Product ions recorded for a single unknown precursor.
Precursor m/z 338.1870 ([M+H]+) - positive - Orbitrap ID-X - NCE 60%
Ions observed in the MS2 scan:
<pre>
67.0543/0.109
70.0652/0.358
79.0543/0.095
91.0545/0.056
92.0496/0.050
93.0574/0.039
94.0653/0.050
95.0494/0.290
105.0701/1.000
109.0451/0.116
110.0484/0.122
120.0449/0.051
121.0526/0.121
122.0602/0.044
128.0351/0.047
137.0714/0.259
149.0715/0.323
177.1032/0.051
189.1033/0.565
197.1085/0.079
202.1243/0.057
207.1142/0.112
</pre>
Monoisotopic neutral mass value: 337.1790. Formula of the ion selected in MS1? C20H24N3O2+. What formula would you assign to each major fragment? 189.1033 C11H13N2O+; 105.0701 C8H9+; 70.0652 C4H8N+. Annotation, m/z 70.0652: C4H8N+. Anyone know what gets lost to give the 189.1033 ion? C9H11NO. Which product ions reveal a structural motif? 91.0545 = benzyl/tropylium. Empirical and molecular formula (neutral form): C20H23N3O2. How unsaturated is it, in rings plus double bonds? 11. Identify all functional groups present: amide; benzene ring. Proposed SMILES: C1CC1c1ccc(=O)n(CC2CN(C(=O)Cc3ccccc3C)C2)n1.
